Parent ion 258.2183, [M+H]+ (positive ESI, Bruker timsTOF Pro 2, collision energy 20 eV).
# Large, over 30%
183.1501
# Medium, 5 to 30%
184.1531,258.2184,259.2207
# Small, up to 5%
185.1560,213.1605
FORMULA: C13H27N3O2
SMILES: CN(C)CC1(CNC(=O)N(C)CCO)CCCC1
